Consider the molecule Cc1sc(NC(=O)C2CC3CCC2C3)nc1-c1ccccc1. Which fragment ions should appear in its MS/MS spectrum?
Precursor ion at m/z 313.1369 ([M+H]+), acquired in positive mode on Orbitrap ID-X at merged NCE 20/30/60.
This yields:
abundant [>30%]: 95.085 [C7H11+] / 191.064 [C10H11N2S+] / 313.137 [C18H21N2OS+] | less abundant [5-30%]: 67.054 [C5H7+] / 123.024 / 149.042 | low abundance [<5%]: 228.042
